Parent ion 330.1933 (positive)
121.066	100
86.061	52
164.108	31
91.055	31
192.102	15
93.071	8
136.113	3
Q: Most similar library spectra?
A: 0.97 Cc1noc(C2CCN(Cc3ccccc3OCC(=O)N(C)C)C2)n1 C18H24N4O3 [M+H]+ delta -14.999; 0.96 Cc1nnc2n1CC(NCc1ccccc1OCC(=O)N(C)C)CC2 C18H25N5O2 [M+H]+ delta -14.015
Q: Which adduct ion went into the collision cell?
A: [M+H]+
Q: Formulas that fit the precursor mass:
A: C17H23N5O2 (+2.6 ppm), C16H28ClN3O2 (-3.0 ppm), C13H29ClFN3O3 (-6.5 ppm); 26 CHNOPSFCl formulas within 10 ppm
Q: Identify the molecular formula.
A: C17H23N5O2
Q: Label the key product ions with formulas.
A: 192.102 C11H14NO2+; 164.108 C10H14NO+; 121.066 C8H9O+; 93.071 C7H9+; 91.055 C7H7+; 86.061 C4H8NO+
Q: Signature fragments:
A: 91.055 = benzyl/tropylium
Q: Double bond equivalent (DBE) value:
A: 9
Q: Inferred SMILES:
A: CN(C)C(=O)COc1ccccc1CNC1CCc2ncnn2C1
Q: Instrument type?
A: Bruker timsTOF Pro 2
Q: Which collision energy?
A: 40 eV
Q: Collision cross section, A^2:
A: 172.6
